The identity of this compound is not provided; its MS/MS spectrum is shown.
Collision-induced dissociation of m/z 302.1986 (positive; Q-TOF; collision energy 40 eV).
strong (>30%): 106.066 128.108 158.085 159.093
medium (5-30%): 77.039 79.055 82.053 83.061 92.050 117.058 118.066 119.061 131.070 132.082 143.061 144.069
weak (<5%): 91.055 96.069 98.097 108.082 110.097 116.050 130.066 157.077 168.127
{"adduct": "[M+H]+", "formula": "C16H23N5O", "name": "(2R,6S)-2,6-dimethyl-4-({1-[(2-methylpyridin-3-yl)methyl]-1H-1,2,3-triazol-4-yl}methyl)morpholine", "smiles": "Cc1ncccc1Cn1cc(CN2CC(C)OC(C)C2)nn1"}
